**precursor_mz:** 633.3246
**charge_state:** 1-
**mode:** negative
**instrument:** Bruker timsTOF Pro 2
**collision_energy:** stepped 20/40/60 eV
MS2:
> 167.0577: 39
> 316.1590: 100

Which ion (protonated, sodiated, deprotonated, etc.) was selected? [2M-H]-
Formula: C13H21F2N5O2
Proposed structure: c1(COC)nnc(CNC(=O)N2CC(C)C(F)(F)C(C)C2)[nH]1
